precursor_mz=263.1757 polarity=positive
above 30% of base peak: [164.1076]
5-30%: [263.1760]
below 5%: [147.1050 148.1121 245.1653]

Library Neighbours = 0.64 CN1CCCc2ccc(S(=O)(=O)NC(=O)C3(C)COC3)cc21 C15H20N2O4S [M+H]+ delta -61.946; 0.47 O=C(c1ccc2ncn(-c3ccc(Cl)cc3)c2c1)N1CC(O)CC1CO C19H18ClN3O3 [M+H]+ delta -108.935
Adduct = [M+H]+
Candidate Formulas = C15H22N2O2 (+1.1 ppm), C8H22N8S (-1.5 ppm), C10H23ClN6 (+4.4 ppm), C14H27ClO2 (-5.9 ppm), C8H19FN8O (+7.0 ppm); 7 CHNOPSFCl formulas within 10 ppm
Formula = C15H22N2O2
Precursor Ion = C15H23N2O2+
Smiles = CCN(CC(=O)N(C)C1CC1)c1cccc(CO)c1
Name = N-cyclopropyl-2-{ethyl[3-(hydroxymethyl)phenyl]amino}-N-methylacetamide
Instrument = Bruker timsTOF Pro 2
Collision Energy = 20 eV
Ccs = 165.0
